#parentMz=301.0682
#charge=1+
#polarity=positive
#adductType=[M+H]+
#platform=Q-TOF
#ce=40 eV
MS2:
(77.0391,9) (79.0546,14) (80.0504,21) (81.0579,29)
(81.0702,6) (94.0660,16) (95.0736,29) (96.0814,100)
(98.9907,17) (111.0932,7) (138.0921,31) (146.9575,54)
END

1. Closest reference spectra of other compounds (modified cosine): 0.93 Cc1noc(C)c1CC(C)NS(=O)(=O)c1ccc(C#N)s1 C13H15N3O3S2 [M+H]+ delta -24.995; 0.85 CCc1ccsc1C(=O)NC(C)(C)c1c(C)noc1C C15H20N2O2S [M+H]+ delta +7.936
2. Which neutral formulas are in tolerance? C12H13F5OS (+0.7 ppm), C12H16N2O3S2 (+2.3 ppm), C9H9FN6O5 (-3.1 ppm), C11H12F4O5 (-3.9 ppm); 60 CHNOPSFCl formulas within 10 ppm
3. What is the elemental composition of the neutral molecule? C12H16N2O3S2
4. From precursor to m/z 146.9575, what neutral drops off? C8H14N2O
5. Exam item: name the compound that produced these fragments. N-[1-(3,5-dimethyl-1,2-oxazol-4-yl)propan-2-yl]thiophene-2-sulfonamide
6. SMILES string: Cc1noc(C)c1CC(C)NS(=O)(=O)c1cccs1
